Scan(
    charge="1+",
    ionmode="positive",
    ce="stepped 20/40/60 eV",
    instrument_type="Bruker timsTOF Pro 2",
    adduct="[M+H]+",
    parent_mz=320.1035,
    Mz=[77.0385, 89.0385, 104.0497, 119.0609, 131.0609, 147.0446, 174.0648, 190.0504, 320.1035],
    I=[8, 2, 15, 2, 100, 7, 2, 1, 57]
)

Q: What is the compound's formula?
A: C18H13N3O3
Q: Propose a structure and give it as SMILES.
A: c1cccc2c(=O)cc(C(=O)NCc3nc4ccccc4[nH]3)oc12
